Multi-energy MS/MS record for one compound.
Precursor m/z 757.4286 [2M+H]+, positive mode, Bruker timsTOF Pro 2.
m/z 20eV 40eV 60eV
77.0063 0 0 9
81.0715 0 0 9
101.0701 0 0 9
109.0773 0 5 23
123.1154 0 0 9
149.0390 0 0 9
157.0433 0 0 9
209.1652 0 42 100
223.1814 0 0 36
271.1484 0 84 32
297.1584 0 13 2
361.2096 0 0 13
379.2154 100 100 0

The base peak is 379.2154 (C19H31N4O2S+) when the collision energy is low and 209.1652 (C12H21N2O+) when it is high.
Interpreted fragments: 379.2154 C19H31N4O2S+; 223.1814 C13H23N2O+; 209.1652 C12H21N2O+; 109.0773 C6H9N2+. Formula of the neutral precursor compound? C19H30N4O2S. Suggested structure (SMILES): CC(NC(=O)CN1CCS(=O)CC1c1cnn(C)c1)C1CC2CCC1C2.
